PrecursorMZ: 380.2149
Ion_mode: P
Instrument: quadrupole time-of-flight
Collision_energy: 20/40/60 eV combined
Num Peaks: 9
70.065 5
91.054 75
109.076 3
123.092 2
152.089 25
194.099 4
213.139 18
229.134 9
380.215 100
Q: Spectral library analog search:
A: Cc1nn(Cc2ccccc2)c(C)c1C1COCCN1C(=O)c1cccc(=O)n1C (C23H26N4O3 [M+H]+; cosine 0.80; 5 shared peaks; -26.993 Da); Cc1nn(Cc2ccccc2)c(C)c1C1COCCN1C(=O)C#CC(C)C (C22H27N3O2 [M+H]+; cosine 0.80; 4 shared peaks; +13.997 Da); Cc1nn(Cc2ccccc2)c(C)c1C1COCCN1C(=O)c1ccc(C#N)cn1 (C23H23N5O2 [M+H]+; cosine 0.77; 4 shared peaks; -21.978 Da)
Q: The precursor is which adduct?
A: [M+H]+
Q: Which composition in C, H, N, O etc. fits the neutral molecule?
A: C20H27F2N3O2
Q: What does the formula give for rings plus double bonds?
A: 8
Q: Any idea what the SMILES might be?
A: FC(F)COCCN1CCOCC1c1c(C)nn(Cc2ccccc2)c1C
